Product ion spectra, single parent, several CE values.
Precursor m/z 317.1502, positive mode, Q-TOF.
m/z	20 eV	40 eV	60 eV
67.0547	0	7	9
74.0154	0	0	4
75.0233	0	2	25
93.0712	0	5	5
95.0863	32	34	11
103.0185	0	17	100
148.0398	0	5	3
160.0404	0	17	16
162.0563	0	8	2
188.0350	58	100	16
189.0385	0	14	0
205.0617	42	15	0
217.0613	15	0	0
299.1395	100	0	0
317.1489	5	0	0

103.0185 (C7H3O+) becomes the base peak at high energy, while 299.1395 (C17H19N2O3+) holds that role at low energy.
What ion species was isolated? [M+H]+. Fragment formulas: 299.1395 C17H19N2O3+; 217.0613 C11H9N2O3+; 205.0617 C10H9N2O3+; 188.0350 C10H6NO3+; 160.0404 C9H6NO2+; 103.0185 C7H3O+; 95.0863 C7H11+; 75.0233 C6H3+. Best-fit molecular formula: C17H20N2O4. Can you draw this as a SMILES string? CN1C(=O)c2ccc(C(=O)NCC3CCCCC3O)cc2C1=O. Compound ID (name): N-[(2-hydroxycyclohexyl)methyl]-2-methyl-1,3-dioxo-2,3-dihydro-1H-isoindole-5-carboxamide.
